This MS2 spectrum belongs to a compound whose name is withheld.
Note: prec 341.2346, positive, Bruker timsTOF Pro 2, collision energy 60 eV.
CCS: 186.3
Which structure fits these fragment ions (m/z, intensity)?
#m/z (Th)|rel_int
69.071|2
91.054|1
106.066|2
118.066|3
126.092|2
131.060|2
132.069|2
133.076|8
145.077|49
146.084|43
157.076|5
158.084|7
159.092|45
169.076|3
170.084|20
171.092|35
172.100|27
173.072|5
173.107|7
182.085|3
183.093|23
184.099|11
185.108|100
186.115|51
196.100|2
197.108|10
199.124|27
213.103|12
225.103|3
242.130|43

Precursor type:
[M+H]+
Theoretical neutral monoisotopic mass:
340.2263
Precursor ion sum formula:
C20H29N4O+
Annotate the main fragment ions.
186.115 C12H14N2+, 185.108 C12H13N2+, 159.092 C10H11N2+, 146.084 C9H10N2+, 145.077 C9H9N2+
The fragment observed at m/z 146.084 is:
C9H10N2+
Empirical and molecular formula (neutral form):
C20H28N4O
Rings/DBs:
9
Functional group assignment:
urea, benzene ring, piperidine, imidazole
In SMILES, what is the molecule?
Cc1ccc2[nH]c(C3CCCN(C(=O)N(C)C4CCCC4)C3)nc2c1
